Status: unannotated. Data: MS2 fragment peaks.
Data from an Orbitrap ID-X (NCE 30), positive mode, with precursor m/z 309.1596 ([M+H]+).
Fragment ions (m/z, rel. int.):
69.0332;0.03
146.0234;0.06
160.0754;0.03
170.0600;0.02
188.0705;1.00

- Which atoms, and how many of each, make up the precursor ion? C19H21N2O2+
- Assign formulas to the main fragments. 188.0705 C11H10NO2+; 160.0754 C10H10NO+; 146.0234 C8H4NO2+; 69.0332 C4H5O+
- Loss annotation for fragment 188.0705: C8H11N
- So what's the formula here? C19H20N2O2
- IHD? 11
- Groups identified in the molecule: amide, benzene ring
- Inferred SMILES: Cc1ccc(NC(=O)c2ccccc2NC(=O)C2CC2)cc1C
- Annotated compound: 2-[(cyclopropylcarbonyl)amino]-N-(3,4-dimethylphenyl)benzamide
